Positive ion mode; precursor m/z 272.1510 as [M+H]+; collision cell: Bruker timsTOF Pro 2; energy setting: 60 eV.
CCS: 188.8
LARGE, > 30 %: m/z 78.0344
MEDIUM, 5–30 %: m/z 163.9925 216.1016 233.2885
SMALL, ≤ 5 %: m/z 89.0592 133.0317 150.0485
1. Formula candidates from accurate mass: C14H17N5O (+1.5 ppm), C14H25NS2 (+3.3 ppm), C13H22ClN3O (-5.2 ppm), C10H23ClFN3O2 (-9.4 ppm); 14 CHNOPSFCl formulas within 10 ppm
2. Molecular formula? C14H17N5O
3. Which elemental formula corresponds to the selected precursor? C14H18N5O+
4. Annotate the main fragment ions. 216.1016 C11H12N4O+, 78.0344 C5H4N+
5. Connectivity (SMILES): Cc1cc(C(=O)N2CCC(N)C2)ccc1-n1cncn1
